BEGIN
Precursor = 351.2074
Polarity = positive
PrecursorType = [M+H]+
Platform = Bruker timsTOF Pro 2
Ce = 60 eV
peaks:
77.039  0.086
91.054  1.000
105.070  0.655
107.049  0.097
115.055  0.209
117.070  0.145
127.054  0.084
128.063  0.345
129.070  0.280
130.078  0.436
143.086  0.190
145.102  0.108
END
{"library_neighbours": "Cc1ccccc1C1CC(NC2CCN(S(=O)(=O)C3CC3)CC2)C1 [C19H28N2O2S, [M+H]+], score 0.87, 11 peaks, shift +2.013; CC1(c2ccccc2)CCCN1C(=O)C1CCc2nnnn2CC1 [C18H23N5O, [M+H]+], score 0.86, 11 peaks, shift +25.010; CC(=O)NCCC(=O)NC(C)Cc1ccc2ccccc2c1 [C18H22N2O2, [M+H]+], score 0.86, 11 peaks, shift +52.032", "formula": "C22H26N2O2", "groups": "urea; benzene ring", "name": "N-[1-(2,3-dihydro-1-benzofuran-3-yl)ethyl]-3-[(3-methylphenyl)methyl]azetidine-1-carboxamide", "smiles": "Cc1cccc(CC2CN(C(=O)NC(C)C3COc4ccccc43)C2)c1"}
